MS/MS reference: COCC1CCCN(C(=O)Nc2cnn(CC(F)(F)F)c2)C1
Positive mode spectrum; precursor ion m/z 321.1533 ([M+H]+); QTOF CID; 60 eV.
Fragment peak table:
tall | 79.0546 96.0813 98.0969 110.0219
medium | 69.0707 70.0648 77.0387 80.0496 81.0578 81.0695 82.0653 83.0103 83.0724 84.0812 102.0552 122.0356 164.0428
short | 68.0496 82.0303
CCS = 168.7
